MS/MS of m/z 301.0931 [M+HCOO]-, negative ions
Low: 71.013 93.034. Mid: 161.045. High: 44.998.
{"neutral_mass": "256.0947", "formula": "C12H16O6", "precursor_ion": "C13H17O8-", "fragments": "161.045 C6H9O5-, 44.998 CHO2-", "rdbe": "5", "name": "Phenyl beta-D-glucopyranoside", "smiles": "c1ccccc1OC1OC(CO)C(O)C(O)C1O", "instrument": "Orbitrap ID-X", "collision_energy": "NCE 20%"}
